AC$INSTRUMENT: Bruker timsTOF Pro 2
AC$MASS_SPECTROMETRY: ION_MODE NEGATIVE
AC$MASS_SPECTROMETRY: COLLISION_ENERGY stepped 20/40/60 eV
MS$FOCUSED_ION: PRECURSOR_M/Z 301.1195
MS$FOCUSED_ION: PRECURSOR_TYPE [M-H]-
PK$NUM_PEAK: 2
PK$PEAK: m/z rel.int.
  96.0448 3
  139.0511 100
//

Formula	C16H18N2O4
Precursor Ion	C16H17N2O4-
Fragments	139.0511 C6H7N2O2-
Smiles	Cc1noc(C)c1C(=O)NCC(C)(C(=O)O)c1ccccc1
